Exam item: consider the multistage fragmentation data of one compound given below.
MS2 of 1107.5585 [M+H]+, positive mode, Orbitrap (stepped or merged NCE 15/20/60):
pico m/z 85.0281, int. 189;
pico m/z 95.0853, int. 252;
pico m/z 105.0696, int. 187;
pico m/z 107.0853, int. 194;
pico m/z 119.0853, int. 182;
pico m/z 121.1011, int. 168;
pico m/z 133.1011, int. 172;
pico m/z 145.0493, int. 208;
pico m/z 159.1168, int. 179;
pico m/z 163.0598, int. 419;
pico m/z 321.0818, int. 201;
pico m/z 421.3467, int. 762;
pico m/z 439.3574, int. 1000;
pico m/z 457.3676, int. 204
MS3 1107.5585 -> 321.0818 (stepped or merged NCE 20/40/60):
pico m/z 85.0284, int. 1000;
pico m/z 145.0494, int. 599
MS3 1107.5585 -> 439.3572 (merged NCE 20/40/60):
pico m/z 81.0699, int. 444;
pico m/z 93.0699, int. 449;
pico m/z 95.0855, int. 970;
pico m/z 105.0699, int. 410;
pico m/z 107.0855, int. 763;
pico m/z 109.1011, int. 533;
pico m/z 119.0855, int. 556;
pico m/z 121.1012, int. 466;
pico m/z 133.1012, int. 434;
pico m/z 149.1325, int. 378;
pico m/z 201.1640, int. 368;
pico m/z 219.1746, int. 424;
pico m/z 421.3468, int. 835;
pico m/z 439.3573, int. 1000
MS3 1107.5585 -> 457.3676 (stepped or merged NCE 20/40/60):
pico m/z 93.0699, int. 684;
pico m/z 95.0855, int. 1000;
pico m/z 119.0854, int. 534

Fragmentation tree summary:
C53H87O24+ -(C41H70O14)-> C12H17O10+
Question: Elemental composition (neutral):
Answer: C53H86O24
Question: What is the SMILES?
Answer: CC1(C)CC2C3=CCC4C5(C)CCC(OC6OC(C(=O)O)C(O)C(O)C6OC6OC(CO)C(O)C(O)C6O)C(C)(CO)C5CCC4(C)C3(C)CCC2(C)C(OC2OCC(O)C(OC3OC(CO)C(O)C(O)C3O)C2O)C1O
